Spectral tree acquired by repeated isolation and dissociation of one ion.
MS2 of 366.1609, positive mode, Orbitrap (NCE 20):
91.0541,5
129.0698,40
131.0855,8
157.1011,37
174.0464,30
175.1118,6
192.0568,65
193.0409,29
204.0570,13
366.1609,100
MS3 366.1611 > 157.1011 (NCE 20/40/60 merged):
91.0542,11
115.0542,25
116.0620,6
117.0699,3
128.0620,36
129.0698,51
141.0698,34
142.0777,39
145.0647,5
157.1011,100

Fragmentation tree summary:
C21H21FN3O2+ -(C9H8FN3O2)-> C12H13+
1. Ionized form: [M+H]+
2. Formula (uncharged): C21H20FN3O2
3. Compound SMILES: O=C(NCC1(c2ccccc2)CCOCC1)c1cc(F)cc2nccnc12
